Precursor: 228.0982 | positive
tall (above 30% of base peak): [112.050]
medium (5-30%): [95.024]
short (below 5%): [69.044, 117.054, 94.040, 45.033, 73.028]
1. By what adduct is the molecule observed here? [M+H]+
2. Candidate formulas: C9H13N3O4 (+1.4 ppm), C7H15F2N3OS (+2.4 ppm), C6H14FN3O5 (-3.6 ppm), C10H9N7 (-4.5 ppm); 5 CHNOPSFCl formulas within 5 ppm
3. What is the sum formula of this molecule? C9H13N3O4
4. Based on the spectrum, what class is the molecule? Pyrimidine nucleosides / Pyrimidine 2-deoxyribonucleosides
5. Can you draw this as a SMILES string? Nc1ccn(C2CC(O)C(CO)O2)c(=O)n1
6. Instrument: Orbitrap ID-X
7. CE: stepped or merged NCE 15/20/60
